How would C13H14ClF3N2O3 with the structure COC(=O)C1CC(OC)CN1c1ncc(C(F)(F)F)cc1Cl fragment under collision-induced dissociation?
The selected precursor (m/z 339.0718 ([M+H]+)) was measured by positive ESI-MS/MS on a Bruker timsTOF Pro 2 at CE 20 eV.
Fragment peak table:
279.052 100 "C11H11ClF3N2O+"
339.072 24 "C13H15ClF3N2O3+"
247.025 16 "C10H7ClF3N2+"
307.046 6 "C12H11ClF3N2O2+"
CCS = 167.0
